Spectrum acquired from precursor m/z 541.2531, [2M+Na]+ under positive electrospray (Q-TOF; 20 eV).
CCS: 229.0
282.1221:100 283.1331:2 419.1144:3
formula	C14H17N3O2
fragments	282.1221 C14H17N3NaO2+
